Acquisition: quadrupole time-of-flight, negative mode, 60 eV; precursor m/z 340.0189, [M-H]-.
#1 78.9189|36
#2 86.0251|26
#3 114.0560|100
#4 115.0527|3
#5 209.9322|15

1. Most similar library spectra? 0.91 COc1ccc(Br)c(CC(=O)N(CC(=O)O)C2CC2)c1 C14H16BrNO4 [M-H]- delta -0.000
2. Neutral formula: C14H16BrNO4
3. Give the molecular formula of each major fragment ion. 209.9322 C8H3BrO2-; 114.0560 C5H8NO2-; 86.0251 C3H4NO2-; 78.9189 Br-
4. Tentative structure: COc1ccc(Br)cc1CC(=O)N(CC(=O)O)C1CC1
